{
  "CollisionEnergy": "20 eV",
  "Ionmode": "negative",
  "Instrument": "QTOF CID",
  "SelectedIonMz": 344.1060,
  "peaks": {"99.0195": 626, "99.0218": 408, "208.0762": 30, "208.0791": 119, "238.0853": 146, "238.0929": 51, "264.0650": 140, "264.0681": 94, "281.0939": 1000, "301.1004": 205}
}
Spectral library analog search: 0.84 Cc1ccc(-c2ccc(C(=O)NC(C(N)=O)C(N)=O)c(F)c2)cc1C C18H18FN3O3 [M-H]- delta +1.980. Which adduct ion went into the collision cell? [M-H]-. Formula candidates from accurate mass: C12H19F4N3O2S (-0.4 ppm), C17H16FN3O4 (+2.3 ppm), C14H20FN3O4S (-7.5 ppm); 75 CHNOPSFCl formulas within 10 ppm. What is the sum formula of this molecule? C17H16FN3O4. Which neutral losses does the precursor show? CHNO (isocyanic acid) to 301.1004. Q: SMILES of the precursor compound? COc1ccc(-c2ccc(C(=O)NC(C(N)=O)C(N)=O)c(F)c2)cc1.
